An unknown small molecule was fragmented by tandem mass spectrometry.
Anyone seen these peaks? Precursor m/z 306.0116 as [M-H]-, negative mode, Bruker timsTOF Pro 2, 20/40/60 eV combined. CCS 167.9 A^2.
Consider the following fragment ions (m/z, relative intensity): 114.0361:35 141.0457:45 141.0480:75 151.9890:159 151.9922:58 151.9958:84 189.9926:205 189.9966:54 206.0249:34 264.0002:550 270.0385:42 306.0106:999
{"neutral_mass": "307.0182", "formula": "C13H10ClN3O2S", "smiles": "O(Cc1csc(NC(C)=O)n1)c1ccc(C#N)c(Cl)c1"}
